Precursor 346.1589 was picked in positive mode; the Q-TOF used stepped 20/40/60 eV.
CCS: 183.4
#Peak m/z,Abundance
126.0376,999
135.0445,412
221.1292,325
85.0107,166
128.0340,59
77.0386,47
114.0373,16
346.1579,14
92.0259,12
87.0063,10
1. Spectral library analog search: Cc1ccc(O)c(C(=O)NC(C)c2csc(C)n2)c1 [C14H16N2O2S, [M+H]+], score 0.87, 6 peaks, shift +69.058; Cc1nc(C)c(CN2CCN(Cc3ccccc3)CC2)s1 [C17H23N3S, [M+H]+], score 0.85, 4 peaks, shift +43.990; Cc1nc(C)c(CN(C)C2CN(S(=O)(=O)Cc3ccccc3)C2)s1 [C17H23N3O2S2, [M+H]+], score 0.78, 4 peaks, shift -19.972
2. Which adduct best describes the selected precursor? [M+H]+
3. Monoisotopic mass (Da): 345.1511
4. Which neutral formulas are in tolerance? C18H23N3O2S (+1.5 ppm), C10H19F4N7O2 (-5.8 ppm), C13H29FNO4PS (-6.6 ppm), C9H22F2N7O3P (+7.7 ppm); 58 CHNOPSFCl formulas within 10 ppm
5. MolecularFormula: C18H23N3O2S
6. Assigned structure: COc1ccccc1C(=O)N1CCN(Cc2sc(C)nc2C)CC1
7. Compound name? 1-[(2,4-dimethyl-1,3-thiazol-5-yl)methyl]-4-(2-methoxybenzoyl)piperazine
